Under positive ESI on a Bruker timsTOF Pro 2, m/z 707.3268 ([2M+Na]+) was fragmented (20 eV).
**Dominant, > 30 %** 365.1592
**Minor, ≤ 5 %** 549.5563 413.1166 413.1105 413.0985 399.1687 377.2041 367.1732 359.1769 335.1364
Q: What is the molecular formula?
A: C18H22N4O3
Q: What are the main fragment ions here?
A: 365.1592 C18H22N4NaO3+
